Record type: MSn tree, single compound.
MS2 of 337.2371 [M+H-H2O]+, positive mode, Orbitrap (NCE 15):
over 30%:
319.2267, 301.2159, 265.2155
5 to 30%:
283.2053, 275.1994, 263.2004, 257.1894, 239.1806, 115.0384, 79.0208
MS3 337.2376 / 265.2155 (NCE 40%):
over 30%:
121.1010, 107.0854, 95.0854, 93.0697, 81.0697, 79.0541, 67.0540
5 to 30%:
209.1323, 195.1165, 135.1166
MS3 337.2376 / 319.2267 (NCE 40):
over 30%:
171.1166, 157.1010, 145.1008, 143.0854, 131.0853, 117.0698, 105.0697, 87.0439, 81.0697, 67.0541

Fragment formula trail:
C20H33O4+, minus C3H4O2 gives C17H29O2+
C20H33O4+, minus H2O gives C20H31O3+
- What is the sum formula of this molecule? C20H34O5
- What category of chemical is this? Lipids and lipid-like molecules > Fatty Acyls > Eicosanoids
- Give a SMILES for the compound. C1(O)CC(O)C(CC=CCCCC(=O)O)C1C=CC(O)CCCCC
- Identity: (Z)-7-[(1R,3R,5S)-3,5-dihydroxy-2-[(E,3S)-3-hydroxyoct-1-enyl]cyclopentyl]hept-5-enoic acid
- Name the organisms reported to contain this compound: Larix sibirica, Homo sapiens, Allium sativum, among others
